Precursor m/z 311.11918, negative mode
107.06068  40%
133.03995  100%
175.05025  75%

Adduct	[M-H]-
Candidate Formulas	C8H15F3N8O2 (-1.8 ppm), C13H20N4O3S (+2.7 ppm), C18H17FN2O2 (-3.0 ppm), C11H22FN2O5P (+4.5 ppm), C16H16F4N2 (+4.8 ppm); 21 CHNOPSFCl formulas within 5 ppm
Formula	C18H17FN2O2
Fragments	175.05025 C9H7N2O2-; 133.03995 C7H5N2O-; 107.06068 C6H7N2-
Rdbe	11
Smiles	CC(=O)Nc1cccc(NC(=O)C2(c3ccc(F)cc3)CC2)c1
Instrument	Orbitrap ID-X
Collision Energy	NCE 60
